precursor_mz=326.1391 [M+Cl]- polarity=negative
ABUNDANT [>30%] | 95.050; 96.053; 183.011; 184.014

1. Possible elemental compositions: C14H21N5O2 (+0.6 ppm), C14H29NOS2 (+2.2 ppm), C11H22FN5O3 (-3.3 ppm); 4 CHNOPSFCl formulas within 5 ppm
2. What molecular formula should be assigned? C14H21N5O2
3. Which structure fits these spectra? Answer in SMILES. CCc1onc(C)c1NC(=O)NCc1c(C)nn(C)c1C
4. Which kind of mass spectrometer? Orbitrap ID-X
5. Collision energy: 60% (normalized)
